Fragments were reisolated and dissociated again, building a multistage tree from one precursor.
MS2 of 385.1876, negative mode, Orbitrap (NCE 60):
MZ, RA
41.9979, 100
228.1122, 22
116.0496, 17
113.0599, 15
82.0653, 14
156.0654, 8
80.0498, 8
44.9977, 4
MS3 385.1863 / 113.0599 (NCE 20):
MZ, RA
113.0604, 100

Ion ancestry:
C20H25N4O4-, minus C14H16N4O2 gives C6H9O2-
1. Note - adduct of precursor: [M-H]-
2. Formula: C20H26N4O4
3. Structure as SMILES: CCC(C)C(NC(=O)N1CCN(C(=O)c2cc3ccccc3[nH]2)CC1)C(=O)O
